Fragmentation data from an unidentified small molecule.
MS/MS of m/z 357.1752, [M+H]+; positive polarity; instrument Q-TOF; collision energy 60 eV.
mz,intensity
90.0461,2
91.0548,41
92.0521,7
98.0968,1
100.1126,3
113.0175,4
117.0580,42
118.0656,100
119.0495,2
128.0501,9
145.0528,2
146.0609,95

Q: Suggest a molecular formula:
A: C19H24N4OS
Q: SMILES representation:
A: CC1CCCN(Cc2csc(NC(=O)C3CC3c3cccnc3)n2)C1
